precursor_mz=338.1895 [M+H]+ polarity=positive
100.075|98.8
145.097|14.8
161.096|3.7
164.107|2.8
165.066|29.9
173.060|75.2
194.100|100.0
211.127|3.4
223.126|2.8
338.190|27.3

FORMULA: C17H27N3O2S
SMILES: O=C(CN1CCOCC1)NCCc1nc(C2CCCCC2)cs1
INSTRUMENT: Orbitrap ID-X
COLLISION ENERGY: NCE 30%
